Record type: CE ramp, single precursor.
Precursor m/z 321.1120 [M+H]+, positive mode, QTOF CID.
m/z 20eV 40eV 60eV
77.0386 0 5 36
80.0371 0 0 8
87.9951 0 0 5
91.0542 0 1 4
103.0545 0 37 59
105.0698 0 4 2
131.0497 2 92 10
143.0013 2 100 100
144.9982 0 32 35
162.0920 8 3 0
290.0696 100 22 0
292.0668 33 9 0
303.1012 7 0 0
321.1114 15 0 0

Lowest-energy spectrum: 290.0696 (C14H13ClN3O2+) on top. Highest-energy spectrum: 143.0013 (C5H4ClN2O+) on top.
Fragment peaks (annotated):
290.0696 C14H13ClN3O2+, 143.0013 C5H4ClN2O+, 131.0497 C9H7O+, 103.0545 C8H7+, 77.0386 C6H5+
Empirical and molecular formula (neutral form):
C15H17ClN4O2
Compound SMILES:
C(Cc1cccc(C(=O)NC)c1)NC(=O)c1nn(C)cc1Cl
